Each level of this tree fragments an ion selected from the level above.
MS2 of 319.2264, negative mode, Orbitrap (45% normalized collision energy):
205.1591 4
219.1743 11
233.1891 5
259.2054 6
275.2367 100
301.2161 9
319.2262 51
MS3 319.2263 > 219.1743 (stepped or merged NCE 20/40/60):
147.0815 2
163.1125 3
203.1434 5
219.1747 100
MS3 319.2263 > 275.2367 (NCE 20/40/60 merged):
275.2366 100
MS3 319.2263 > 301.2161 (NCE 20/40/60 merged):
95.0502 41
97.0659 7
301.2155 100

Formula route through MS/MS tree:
C20H31O3- -(C5H8O2)-> C15H23O-
C20H31O3- -(CO2)-> C19H31O-
C20H31O3- -(H2O)-> C20H29O2-
Adduct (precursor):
[M-H]-
Candidate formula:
C20H32O3
What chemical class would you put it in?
Lipids and lipid-like molecules > Prenol lipids > Diterpenoids
Library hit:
5-[(8aS)-2,5,5,8a-tetramethyl-3-oxo-4a,6,7,8-tetrahydro-4H-naphthalen-1-yl]-3-methylpentanoic acid
Tentative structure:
CC1=C(CCC(C)CC(=O)O)C2(C)CCCC(C)(C)C2CC1=O
